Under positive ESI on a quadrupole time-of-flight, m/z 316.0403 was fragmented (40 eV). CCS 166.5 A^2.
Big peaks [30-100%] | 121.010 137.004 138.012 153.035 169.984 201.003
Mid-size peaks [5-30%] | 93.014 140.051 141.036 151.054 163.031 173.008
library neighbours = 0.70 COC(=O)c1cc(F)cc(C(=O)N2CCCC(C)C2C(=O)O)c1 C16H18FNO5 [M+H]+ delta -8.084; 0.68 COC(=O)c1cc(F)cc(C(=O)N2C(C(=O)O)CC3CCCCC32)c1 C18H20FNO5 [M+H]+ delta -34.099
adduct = [M+H]+
candidate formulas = C11H10FN3O5S (+1.6 ppm), C9H7ClF5N5 (+6.4 ppm), C9H13ClF2N3O3P (-6.6 ppm); 72 CHNOPSFCl formulas within 10 ppm
formula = C11H10FN3O5S
groups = ester; methoxy; sulfonamide; benzene ring; aryl fluoride
smiles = O=S(=O)(Nc1noc(C)n1)c1ccc(C(=O)OC)cc1F
name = methyl 3-fluoro-4-[(5-methyl-1,2,4-oxadiazol-3-yl)sulfamoyl]benzoate
